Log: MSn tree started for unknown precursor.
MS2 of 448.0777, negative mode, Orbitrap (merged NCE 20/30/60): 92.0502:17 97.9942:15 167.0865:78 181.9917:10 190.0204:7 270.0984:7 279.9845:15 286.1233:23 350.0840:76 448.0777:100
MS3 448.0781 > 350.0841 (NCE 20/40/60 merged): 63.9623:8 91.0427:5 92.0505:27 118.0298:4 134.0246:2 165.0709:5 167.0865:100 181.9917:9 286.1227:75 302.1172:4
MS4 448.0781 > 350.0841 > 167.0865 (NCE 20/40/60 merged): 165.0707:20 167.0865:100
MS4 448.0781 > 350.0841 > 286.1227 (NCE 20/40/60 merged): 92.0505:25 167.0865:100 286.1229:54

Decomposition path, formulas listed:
C23H18N3O3S2- -(C3H2N2S)-> C20H16NO3S- -(C7H5NO3S)-> C13H11-
C23H18N3O3S2- -(C3H2N2S)-> C20H16NO3S- -(O2S)-> C20H16NO-
1. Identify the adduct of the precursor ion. [M-H]-
2. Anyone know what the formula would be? C23H19N3O3S2
3. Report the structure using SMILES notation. O=C(Nc1ccc(S(=O)(=O)Nc2nccs2)cc1)C(c1ccccc1)c1ccccc1
